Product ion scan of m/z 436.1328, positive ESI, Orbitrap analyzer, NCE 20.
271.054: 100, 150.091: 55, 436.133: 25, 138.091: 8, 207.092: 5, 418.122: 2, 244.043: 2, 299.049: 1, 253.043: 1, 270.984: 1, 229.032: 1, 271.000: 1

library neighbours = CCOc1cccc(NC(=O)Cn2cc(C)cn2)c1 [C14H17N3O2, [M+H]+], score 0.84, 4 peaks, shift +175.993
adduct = [M+H]+
neutral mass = 435.1253
formula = C23H21N3O4S
fragments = 271.054 C14H11N2O2S+; 150.091 C9H12NO+; 138.091 C8H12NO+
smiles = O(C)c1ccc(C)cc1NC(=O)CN1N=C(c2ccccc2)c2ccccc2S1(=O)=O
